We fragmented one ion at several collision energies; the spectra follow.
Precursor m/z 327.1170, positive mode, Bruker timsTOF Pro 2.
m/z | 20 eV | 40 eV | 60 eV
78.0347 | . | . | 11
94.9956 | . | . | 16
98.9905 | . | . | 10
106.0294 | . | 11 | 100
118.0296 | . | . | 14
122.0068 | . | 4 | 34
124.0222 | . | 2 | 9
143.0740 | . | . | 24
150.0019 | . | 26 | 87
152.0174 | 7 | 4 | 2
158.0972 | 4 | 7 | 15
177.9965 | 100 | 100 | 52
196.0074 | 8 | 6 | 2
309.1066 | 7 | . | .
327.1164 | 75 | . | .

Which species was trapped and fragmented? [M+H]+. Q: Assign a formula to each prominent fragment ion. 177.9965 C8H4NO2S+, 158.0972 C11H12N+, 150.0019 C7H4NOS+, 143.0740 C10H9N+, 122.0068 C6H4NS+. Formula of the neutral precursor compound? C18H18N2O2S. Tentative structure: CCc1cccc(CC)c1NC(=O)c1csc(-c2ccoc2)n1. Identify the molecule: N-(2,6-diethylphenyl)-2-(furan-3-yl)-1,3-thiazole-4-carboxamide.
